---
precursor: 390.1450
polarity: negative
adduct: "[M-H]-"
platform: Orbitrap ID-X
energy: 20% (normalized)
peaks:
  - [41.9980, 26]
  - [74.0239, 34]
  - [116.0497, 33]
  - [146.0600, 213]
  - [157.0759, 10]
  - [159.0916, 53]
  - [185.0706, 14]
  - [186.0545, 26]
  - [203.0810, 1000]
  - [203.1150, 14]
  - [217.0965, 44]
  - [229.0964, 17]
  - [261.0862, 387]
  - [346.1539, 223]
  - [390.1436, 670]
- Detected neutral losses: CO2 (carbon dioxide) to 346.1539
- Formula: C22H21N3O4
- Likely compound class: Organic acids and derivatives > Carboxylic acids and derivatives
- Resolved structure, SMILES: COc1ccc2c(ccn2CC(=O)NC(Cc2c[nH]c3ccccc23)C(=O)O)c1
